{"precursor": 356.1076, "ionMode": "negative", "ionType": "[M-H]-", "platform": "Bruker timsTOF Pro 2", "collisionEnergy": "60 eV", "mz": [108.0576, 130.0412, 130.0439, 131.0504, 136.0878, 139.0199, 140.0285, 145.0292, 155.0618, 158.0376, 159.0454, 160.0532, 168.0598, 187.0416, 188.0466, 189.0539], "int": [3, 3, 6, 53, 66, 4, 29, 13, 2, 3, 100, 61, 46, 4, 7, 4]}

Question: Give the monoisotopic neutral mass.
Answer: 357.1147
Question: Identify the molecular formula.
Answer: C18H19N3O3S
Question: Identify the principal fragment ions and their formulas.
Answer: 189.0539 C11H9O3-; 168.0598 C7H10N3S-; 159.0454 C10H7O2-; 145.0292 C9H5O2-; 140.0285 C5H6N3S-; 136.0878 C7H10N3-; 131.0504 C9H7O-; 130.0439 C4H8N3S-
Question: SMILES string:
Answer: CCn1c(SCc2cc(=O)oc3c(C)c(O)ccc23)nnc1C1CC1
